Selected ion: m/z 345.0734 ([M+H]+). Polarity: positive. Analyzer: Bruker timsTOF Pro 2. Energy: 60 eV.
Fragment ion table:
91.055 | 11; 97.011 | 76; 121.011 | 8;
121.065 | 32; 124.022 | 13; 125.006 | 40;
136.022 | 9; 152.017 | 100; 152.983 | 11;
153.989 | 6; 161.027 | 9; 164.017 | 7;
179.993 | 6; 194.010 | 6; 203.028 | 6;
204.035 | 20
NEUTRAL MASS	344.0653
PRECURSOR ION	C17H17N2O2S2+
FRAGMENTS	204.035 C10H8N2OS+; 121.065 C8H9O+; 91.055 C7H7+
DIAGNOSTIC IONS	91.055 = benzyl/tropylium
FORMULA	C17H16N2O2S2
RDBE	11
GROUPS	methoxy; thioether; benzene ring; thiophene; pyrimidine
SMILES	c1(OC)cccc(Cc2nc3sc4c(c3c(=O)[nH]2)CCSC4)c1
